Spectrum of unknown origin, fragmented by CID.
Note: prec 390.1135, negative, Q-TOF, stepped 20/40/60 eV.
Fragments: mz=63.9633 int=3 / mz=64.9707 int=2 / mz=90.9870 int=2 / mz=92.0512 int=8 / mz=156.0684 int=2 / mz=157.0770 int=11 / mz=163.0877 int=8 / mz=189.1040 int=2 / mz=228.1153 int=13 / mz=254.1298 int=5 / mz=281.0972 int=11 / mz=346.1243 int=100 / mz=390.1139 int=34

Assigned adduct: [M-H]-. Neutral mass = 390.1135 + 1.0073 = 391.1208 Da.
133 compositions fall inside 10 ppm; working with C18H21N3O5S (+1.5 ppm; RDBE 10).
The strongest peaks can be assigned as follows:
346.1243 C17H20N3O3S-, loss of carbon dioxide (CO2)
254.1298 C15H16N3O-, loss of C3H4O4S
228.1153 C13H14N3O-, loss of C5H6O4S
157.0770 C10H9N2-, loss of C8H11NO5S
92.0512 C6H6N-, loss of C12H14N2O5S
Pretty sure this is 1-{4-[(1,1-dioxo-1lambda6-thiolan-3-yl)(ethyl)carbamoyl]phenyl}-5-methyl-1H-pyrazole-4-carboxylic acid, C18H21N3O5S, SMILES CCN(C(=O)c1ccc(-n2ncc(C(=O)O)c2C)cc1)C1CCS(=O)(=O)C1.
